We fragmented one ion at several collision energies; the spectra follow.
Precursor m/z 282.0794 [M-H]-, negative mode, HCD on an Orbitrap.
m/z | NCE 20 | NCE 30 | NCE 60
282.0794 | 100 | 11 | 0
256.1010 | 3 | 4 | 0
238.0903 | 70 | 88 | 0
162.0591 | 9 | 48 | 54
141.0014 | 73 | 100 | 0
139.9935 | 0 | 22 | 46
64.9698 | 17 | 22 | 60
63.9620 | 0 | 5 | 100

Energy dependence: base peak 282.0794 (C13H16NO4S-) at low CE -> 63.9620 (O2S-) at high CE.
Q: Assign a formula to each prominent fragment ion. 238.0903 C12H16NO2S-, 162.0591 C6H12NO2S-, 141.0014 C6H5O2S-, 139.9935 C6H4O2S-, 64.9698 HO2S-, 63.9620 O2S-. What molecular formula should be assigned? C13H17NO4S. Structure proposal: CC1CCCN(S(=O)(=O)c2ccc(C(=O)O)cc2)C1.
